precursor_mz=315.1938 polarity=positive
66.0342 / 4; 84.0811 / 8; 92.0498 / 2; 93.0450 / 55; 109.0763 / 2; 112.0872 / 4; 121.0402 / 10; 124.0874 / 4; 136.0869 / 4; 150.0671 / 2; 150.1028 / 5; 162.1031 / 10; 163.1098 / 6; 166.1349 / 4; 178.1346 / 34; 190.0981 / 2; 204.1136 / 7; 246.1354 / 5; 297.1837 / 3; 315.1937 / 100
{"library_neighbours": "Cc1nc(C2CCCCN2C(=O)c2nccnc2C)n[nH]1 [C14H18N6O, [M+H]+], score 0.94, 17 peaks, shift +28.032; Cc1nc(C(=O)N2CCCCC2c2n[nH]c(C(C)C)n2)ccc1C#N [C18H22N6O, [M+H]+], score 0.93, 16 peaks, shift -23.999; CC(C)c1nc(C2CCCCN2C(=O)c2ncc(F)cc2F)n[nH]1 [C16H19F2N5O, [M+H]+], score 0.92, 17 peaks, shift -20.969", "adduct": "[M+H]+", "neutral_mass": "314.1855", "formula": "C16H22N6O", "diagnostic_ions": "84.0811 = tetrahydropyridinium (piperidine type)", "smiles": "Cc1nccnc1C(=O)N1CCCCC1c1n[nH]c(C(C)C)n1", "instrument": "Bruker timsTOF Pro 2", "collision_energy": "20/40/60 eV combined", "ccs": "174.8"}
